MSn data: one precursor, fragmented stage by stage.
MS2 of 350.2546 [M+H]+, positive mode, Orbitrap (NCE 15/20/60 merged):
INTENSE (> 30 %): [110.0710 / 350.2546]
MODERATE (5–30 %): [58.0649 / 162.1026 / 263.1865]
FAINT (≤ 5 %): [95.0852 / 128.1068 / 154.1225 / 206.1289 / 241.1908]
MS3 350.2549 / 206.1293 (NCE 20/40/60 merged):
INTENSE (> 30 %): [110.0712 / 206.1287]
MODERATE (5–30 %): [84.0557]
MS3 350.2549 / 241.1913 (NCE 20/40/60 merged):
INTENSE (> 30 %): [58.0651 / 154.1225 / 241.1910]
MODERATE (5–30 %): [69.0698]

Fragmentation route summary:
C18H32N5O2+, minus C7H16N2O gives C11H16N3O+
C18H32N5O2+, minus C5H7N3 gives C13H25N2O2+
Formula: C18H31N5O2. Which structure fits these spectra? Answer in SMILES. CC1Nc2ccnn2C(C)C1CCC(=O)NCC(C)N1CCOCC1.
